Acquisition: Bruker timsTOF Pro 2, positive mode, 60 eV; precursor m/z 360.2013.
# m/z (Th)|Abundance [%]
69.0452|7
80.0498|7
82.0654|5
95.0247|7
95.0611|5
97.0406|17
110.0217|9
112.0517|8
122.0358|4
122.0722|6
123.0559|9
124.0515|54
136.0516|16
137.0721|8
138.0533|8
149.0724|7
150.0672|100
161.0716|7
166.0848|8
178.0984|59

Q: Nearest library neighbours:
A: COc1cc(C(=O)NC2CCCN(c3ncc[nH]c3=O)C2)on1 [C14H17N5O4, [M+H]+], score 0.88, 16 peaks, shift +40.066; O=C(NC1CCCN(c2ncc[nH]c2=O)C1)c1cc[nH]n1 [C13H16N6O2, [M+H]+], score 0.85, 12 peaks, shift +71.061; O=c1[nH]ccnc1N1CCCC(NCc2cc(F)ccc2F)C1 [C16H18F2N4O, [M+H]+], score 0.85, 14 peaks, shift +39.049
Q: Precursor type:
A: [M+H]+
Q: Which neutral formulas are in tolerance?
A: C12H26N9O2P (-1.9 ppm), C16H24F3N5O (+2.0 ppm), C14H29F3N3O2P (-2.6 ppm), C18H27F2NO4 (+8.9 ppm), C15H32Cl2FN3O (+9.4 ppm); 42 CHNOPSFCl formulas within 10 ppm
Q: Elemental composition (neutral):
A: C16H24F3N5O
Q: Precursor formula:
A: C16H25F3N5O+
Q: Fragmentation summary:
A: 178.0984 C9H12N3O+, 150.0672 C7H8N3O+, 136.0516 C6H6N3O+, 124.0515 C5H6N3O+, 97.0406 C4H5N2O+
Q: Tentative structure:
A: O=c1[nH]ccnc1N1CCCC(NC2CCN(CC(F)(F)F)CC2)C1
